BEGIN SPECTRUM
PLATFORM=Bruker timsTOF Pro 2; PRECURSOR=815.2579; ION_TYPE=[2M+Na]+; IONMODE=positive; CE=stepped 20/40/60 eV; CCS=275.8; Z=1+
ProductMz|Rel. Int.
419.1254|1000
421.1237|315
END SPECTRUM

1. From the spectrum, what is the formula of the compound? C21H21ClN4O2
2. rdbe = 13
